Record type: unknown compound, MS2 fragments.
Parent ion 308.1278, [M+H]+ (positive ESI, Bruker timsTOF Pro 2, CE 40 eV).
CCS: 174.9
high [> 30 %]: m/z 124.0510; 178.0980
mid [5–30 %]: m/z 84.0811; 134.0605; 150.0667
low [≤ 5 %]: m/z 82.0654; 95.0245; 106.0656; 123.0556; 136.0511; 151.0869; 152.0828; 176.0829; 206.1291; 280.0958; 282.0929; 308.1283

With [M+H]+ as the ion type, we get M = 308.1278 - 1.0073 = 307.1205.
formula_candidates=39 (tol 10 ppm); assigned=C14H18ClN5O; error=+1.7 ppm; rdbe=8
Reading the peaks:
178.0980 C9H12N3O+, loss of C5H7ClN2
151.0869 C8H11N2O+, loss of C6H8ClN3
150.0667 C7H8N3O+, loss of C7H11ClN2
124.0510 C5H6N3O+, loss of C9H13ClN2
95.0245 C4H3N2O+, loss of C10H16ClN3
84.0811 C5H10N+, loss of C9H9ClN4O; tetrahydropyridinium (piperidine type)
Matched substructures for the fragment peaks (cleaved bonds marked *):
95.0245 *Oc1cc(*)ncn1
84.0811 *C1CCN(*)CC1
Output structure CCOc1cc(N2CCC(n3cc(Cl)cn3)CC2)ncn1, formula C14H18ClN5O.
